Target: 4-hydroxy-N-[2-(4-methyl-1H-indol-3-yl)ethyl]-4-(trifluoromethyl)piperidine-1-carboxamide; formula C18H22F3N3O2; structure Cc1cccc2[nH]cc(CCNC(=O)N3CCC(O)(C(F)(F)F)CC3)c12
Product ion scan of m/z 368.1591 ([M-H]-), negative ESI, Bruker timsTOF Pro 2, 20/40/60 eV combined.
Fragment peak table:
m/z | I(rel)
324.135 | 100
280.145 | 53
325.144 | 10
169.078 | 10
278.134 | 5
281.141 | 5
325.133 | 5
368.155 | 4
CCS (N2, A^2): 188.3
